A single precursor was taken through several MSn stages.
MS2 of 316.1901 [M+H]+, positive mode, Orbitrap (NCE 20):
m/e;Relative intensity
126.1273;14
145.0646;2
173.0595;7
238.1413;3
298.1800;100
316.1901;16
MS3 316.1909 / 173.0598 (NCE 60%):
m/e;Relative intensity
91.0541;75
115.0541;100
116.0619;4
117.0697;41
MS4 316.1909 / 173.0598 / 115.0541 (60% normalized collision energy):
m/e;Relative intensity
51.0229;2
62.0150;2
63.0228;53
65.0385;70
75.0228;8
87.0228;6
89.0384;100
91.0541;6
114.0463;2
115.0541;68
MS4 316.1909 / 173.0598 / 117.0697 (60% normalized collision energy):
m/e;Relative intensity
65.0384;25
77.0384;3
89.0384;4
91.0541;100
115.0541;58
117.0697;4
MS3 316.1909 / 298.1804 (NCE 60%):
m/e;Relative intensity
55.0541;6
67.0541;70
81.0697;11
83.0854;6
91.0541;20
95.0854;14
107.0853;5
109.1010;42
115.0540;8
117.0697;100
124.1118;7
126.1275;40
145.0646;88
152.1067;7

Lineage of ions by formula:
C19H26NO3+, minus C8H17NO gives C11H9O2+, minus C2H2O2 gives C9H7+
C19H26NO3+, minus C8H17NO gives C11H9O2+, minus C2O2 gives C9H9+
C19H26NO3+, minus H2O gives C19H24NO2+
Determine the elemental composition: C19H25NO3
What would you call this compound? Mitiglinide
Top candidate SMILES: O=C(O)C(CC(=O)N1CC2CCCCC2C1)Cc1ccccc1
